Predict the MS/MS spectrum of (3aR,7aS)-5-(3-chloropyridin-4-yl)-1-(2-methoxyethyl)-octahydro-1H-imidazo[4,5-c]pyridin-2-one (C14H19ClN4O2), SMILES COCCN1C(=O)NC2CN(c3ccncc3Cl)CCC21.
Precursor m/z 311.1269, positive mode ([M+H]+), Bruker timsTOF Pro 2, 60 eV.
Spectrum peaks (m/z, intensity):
strong (>30%): 141.022 [C6H6ClN2+]
medium (5-30%): 139.006 [C6H4ClN2+] 111.995 [C5H3ClN+] 113.003 114.011 [C5H5ClN+] 78.035 [C5H4N+] 193.053 [C10H10ClN2+] 128.014
CCS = 165.4
